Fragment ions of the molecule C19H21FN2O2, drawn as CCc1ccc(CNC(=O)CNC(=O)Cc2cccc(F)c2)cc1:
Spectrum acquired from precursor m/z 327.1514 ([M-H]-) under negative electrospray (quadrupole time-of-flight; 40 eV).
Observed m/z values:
- Strong (above 30% of base peak): 109.047,191.120
- Medium (5-30%): 105.071,135.026,217.100
Ion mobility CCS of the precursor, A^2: 182.8
